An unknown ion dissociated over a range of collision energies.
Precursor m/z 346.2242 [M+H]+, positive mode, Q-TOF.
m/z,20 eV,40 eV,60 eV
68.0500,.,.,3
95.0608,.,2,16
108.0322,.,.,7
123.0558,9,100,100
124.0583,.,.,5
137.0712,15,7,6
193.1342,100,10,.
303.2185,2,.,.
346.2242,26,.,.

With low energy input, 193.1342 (C11H17N2O+) is the prominent product ion; with high energy input, 123.0558 (C6H7N2O+) is.
1. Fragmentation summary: 193.1342 C11H17N2O+, 137.0712 C7H9N2O+, 123.0558 C6H7N2O+, 95.0608 C5H7N2+
2. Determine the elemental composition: C18H27N5O2
3. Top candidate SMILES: CCc1c(C(=O)NCc2cc3n(n2)CCCO3)cnn1C(CC)CC
